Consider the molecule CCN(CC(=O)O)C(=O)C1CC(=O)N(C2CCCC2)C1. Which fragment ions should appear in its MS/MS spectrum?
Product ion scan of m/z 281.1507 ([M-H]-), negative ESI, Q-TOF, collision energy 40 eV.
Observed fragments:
strong (>30%): 82.029 [C4H4NO-] 111.032 [C5H5NO2-] 112.039 [C5H6NO2-] 150.093 [C9H12NO-] 178.087 [C10H12NO2-]
medium (5-30%): 102.057 [C4H8NO2-] 124.077 [C7H10NO-] 180.101 [C10H14NO2-]
CCS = 171.5
